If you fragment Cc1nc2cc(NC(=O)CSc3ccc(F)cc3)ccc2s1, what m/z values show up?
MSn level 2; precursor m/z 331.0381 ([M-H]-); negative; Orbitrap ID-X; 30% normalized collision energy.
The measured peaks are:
m/z = 95.0297 127.0016 141.0172 163.0328 166.9964 179.9939 189.0120 194.0095 219.9888 257.0545 331.0372
Abundance = 0.09 0.70 1.00 0.17 0.78 0.04 0.21 0.10 0.04 0.03 0.20
